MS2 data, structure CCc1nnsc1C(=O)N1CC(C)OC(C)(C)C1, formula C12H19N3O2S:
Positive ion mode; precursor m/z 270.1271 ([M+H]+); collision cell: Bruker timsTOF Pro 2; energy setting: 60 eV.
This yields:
67.056 = 6 [C5H7+]
70.030 = 3 [C3H4NO+]
70.064 = 4 [C4H8N+]
73.065 = 100 [C4H9O+]
78.034 = 3 [C5H4N+]
80.050 = 5 [C5H6N+]
81.059 = 5 [C5H7N+]
82.066 = 6 [C5H8N+]
84.045 = 18 [C4H6NO+]
91.054 = 6
96.082 = 3 [C6H10N+]
97.009 = 7
98.062 = 4 [C5H8NO+]
100.032 = 3
107.076 = 4
112.022 = 17
115.036 = 4
135.071 = 3
146.097 = 6
Ion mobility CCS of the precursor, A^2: 163.1
